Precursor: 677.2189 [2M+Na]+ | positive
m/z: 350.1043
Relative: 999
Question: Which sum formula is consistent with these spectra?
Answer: C15H21NO5S
Question: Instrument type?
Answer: Bruker timsTOF Pro 2
Question: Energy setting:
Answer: stepped 20/40/60 eV
Question: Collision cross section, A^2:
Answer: 262.5
